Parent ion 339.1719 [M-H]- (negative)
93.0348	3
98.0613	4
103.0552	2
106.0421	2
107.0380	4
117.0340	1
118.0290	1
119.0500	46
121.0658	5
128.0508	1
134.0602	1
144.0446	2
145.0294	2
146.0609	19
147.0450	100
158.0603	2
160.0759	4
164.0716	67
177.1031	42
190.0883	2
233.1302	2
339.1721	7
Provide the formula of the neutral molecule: C20H24N2O3
Formula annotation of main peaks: 164.0716 C9H10NO2-, 147.0450 C9H7O2-, 119.0500 C8H7O-
Functional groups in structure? amide; phenol; methoxy; aniline nitrogen; benzene ring; pyrrolidine
Identify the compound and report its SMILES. COc1ccccc1N1CCC(NC(=O)CCc2ccccc2O)C1
Instrument: Bruker timsTOF Pro 2
CE: 40 eV
Collision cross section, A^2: 183.5
